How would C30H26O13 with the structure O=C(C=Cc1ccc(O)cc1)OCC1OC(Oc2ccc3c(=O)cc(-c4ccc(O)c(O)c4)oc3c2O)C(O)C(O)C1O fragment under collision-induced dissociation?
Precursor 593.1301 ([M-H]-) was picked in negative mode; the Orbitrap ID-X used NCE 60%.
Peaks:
high [over 30%]: 133.0291 [C8H5O2-], 135.0448 [C8H7O2-], 285.0389 [C15H9O6-]
mid [5 to 30%]: 123.0083 [C6H3O3-], 149.0239 [C8H5O3-], 151.0034 [C7H3O4-], 229.0500 [C13H9O4-], 257.0448 [C14H9O5-]
